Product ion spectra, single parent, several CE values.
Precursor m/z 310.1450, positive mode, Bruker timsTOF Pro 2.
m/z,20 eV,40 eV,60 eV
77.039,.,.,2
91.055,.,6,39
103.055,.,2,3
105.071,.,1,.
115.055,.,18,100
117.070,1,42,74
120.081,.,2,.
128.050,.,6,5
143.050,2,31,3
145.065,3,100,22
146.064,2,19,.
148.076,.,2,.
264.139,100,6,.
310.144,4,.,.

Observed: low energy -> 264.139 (C18H18NO+) base peak; high energy -> 115.055 (C9H7+) base peak.
adduct	[M+H]+
fragments	264.139 C18H18NO+, 145.065 C10H9O+, 143.050 C10H7O+, 117.070 C9H9+, 115.055 C9H7+, 91.055 C7H7+
formula	C19H19NO3
smiles	c1cc(NC(=O)c2cccc3c2CCC3)cc(C(C)C(=O)O)c1
